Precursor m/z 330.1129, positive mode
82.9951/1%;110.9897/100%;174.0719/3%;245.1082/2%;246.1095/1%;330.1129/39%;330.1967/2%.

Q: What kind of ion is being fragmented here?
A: [M+H]+
Q: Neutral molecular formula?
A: C14H15N7OS
Q: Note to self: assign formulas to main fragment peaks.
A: 110.9897 C5H3OS+
Q: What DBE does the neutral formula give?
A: 11
Q: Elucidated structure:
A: Cn1nnc2c(N3CCN(C(=O)c4cccs4)CC3)ncnc21
Q: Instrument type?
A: Orbitrap ID-X
Q: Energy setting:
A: merged NCE 20/30/60
